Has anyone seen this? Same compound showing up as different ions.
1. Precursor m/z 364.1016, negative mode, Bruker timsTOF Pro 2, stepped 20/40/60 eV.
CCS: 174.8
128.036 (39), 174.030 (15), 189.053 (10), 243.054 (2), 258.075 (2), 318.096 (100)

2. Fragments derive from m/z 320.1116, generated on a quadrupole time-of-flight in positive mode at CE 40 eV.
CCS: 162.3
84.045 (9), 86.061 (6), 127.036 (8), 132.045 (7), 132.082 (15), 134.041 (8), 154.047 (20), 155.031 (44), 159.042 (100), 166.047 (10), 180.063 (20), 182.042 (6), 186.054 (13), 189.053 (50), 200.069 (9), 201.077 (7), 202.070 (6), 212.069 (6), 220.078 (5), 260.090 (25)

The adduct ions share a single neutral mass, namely 319.1034 from 364.1016 as [M+HCOO]-, 319.1043 from 320.1116 as [M+H]+.
1. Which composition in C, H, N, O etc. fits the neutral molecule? C14H16F3NO4
2. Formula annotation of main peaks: from the [M+H]+ precursor, 260.090 C12H13F3NO2+; 189.053 C9H8F3O+; 186.054 C9H7F3N+; 159.042 C8H6F3+; 84.045 C4H6NO+
3. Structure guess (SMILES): COC(C(=O)NC1COCC1O)c1ccccc1C(F)(F)F
